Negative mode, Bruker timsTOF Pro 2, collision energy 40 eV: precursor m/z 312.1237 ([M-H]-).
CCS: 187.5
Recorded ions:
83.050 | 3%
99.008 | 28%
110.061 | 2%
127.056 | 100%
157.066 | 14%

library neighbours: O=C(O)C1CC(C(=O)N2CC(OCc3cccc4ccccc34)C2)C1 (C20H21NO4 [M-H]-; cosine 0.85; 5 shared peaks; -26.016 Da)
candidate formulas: C18H19NO4 (-1.4 ppm), C10H21ClFN5O3 (-2.3 ppm), C12H24ClNO6 (+5.6 ppm), C11H24NO7P (+6.2 ppm), C11H19ClF3N5 (+9.2 ppm); 37 CHNOPSFCl formulas within 10 ppm
formula: C18H19NO4
fragments: 157.066 C11H9O-; 127.056 C10H7-; 99.008 C4H3O3-
smiles: c1ccc2c(COC3CN(C(=O)CCC(=O)O)C3)cccc2c1
name: 4-{3-[(naphthalen-1-yl)methoxy]azetidin-1-yl}-4-oxobutanoic acid
